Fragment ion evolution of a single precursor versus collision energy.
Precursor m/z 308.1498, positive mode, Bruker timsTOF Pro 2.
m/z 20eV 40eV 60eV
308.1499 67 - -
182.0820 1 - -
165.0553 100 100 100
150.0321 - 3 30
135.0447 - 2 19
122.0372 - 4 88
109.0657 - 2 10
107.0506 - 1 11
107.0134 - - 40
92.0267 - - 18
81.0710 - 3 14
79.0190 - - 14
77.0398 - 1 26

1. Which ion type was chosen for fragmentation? [M+H]+
2. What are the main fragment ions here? 165.0553 C9H9O3+, 135.0447 C8H7O2+, 122.0372 C7H6O2+, 109.0657 C7H9O+, 107.0506 C7H7O+, 92.0267 C6H4O+, 81.0710 C6H9+, 79.0190 C5H3O+
3. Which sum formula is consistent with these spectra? C16H21NO5
4. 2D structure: COc1ccc(C(=O)NC2CCC(C(=O)O)CC2)c(OC)c1
